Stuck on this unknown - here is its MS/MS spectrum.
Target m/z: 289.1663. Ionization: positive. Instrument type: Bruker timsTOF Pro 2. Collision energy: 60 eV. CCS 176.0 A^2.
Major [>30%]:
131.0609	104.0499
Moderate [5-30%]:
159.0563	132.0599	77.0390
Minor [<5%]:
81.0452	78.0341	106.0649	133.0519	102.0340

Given [M+H]+, one obtains M = 289.1663 - 1.0073 = 288.1590 Da.
There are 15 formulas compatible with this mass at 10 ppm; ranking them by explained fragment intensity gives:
C15H20N4O2 +1.4 ppm, 91%
C8H17FN10O +6.7 ppm, 48%
C8H20N10S -1.0 ppm, 47%
C13H19F3N4 +9.9 ppm, 38%
Result: C15H20N4O2 explains the most MS/MS signal at +1.4 ppm, RDBE 8.
My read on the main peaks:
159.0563 C9H7N2O+, loss of C6H14N2O
131.0609 C8H7N2+, loss of C7H14N2O2
77.0390 C6H5+, loss of C9H16N4O2
Fragment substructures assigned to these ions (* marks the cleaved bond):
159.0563 *C(=O)c1ccc2cncn2c1C
131.0609 *c1ccc2cncn2c1C
In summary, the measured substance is Cc1c(C(=O)NC(C(N)=O)C(C)(C)C)ccc2cncn12, of composition C15H20N4O2.
A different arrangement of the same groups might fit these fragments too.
